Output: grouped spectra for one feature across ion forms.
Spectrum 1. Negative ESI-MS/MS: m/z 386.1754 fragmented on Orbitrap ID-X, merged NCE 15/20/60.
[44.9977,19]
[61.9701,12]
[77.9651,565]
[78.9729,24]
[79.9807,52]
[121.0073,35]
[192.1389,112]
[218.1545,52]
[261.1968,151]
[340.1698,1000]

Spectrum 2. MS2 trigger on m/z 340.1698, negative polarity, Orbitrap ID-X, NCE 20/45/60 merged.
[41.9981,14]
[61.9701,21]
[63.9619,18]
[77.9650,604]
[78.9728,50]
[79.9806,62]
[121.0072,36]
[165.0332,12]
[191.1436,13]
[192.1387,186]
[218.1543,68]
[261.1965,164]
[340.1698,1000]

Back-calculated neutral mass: 341.1772 from 386.1754 as [M+HCOO]-; 341.1771 from 340.1698 as [M-H]-.
1. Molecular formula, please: C16H27N3O3S
2. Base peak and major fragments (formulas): from the [M-H]- precursor, 261.1965 C16H25N2O-, 218.1543 C14H20NO-, 192.1387 C12H18NO-, 79.9806 H2NO2S-, 77.9650 NO2S-
3. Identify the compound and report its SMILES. CC12CC3CC(C1)CC(C(=O)N1CCN(S(N)(=O)=O)CC1)(C3)C2
